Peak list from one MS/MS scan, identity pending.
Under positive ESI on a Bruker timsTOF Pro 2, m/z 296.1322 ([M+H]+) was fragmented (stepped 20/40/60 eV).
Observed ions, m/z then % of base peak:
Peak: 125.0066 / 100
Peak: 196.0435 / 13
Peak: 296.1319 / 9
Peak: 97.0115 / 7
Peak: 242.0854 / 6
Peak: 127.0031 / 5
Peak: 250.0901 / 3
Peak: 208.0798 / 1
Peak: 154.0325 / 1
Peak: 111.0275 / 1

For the [M+H]+ case the neutral comes to 296.1322 - 1.0073 = 295.1249 Da.
At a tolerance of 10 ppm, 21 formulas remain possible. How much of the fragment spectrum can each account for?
C13H15F2N5O +1.5 ppm, 91%
C15H21NO3S +2.4 ppm, 96%
C8H18FN7O2S +7.6 ppm, 96%
Parsimony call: C15H21NO3S (+2.4 ppm, RDBE 6) beats C8H18FN7O2S, which covers the fragments equally but needs more heteroatom kinds.
Peak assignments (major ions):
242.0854 C11H16NO3S+, loss of C4H6
196.0435 C9H10NO2S+, loss of C6H12O
125.0066 C6H5OS+, loss of C9H17NO2
97.0115 C5H5S+, loss of C10H17NO3
Interpreted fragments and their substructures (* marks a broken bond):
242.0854 *N(CCC(=O)OCC)C(=O)c1ccc(C)s1
196.0435 *C(=O)CCN(*)C(=O)c1ccc(C)s1
125.0066 *C(=O)c1ccc(C)s1
97.0115 *c1ccc(C)s1
Our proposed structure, CCOC(=O)CCN(CC1CC1)C(=O)c1ccc(C)s1, matches the formula C15H21NO3S.
